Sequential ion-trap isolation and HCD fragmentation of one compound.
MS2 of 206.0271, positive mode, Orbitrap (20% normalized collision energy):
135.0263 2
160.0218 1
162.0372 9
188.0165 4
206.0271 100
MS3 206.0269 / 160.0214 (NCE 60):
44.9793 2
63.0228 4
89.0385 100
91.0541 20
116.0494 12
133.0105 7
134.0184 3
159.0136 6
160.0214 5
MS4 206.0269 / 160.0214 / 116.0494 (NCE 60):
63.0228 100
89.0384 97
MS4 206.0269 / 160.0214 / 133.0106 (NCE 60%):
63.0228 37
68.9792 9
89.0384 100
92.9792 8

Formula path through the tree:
C10H8NO2S+, minus CH2O2 gives C9H6NS+, minus CS gives C8H6N+
C10H8NO2S+, minus CH2O2 gives C9H6NS+, minus CHN gives C8H5S+
Question: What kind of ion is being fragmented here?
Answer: [M+H]+
Question: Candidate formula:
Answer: C10H7NO2S
Question: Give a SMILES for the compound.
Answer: c1c(C(=O)O)cccc1-c1cscn1
Question: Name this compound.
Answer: 3-(1,3-thiazol-4-yl)benzoic acid
